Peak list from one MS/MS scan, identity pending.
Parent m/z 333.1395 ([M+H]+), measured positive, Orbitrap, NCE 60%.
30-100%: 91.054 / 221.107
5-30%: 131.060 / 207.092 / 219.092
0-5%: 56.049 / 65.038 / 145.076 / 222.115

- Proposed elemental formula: C21H17FN2O
- Suggested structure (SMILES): Fc1ccc(OCc2nc3ccccc3n2Cc2ccccc2)cc1
